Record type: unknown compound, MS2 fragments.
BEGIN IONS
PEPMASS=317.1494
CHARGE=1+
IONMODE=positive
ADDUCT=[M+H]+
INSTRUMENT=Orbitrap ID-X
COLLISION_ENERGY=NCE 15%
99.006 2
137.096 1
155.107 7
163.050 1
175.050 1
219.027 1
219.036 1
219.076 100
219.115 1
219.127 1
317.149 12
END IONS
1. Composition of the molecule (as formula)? C17H20N2O4
2. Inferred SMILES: O=c1[nH]n(CC2COC3(CCCCC3)O2)c(=O)c2ccccc12
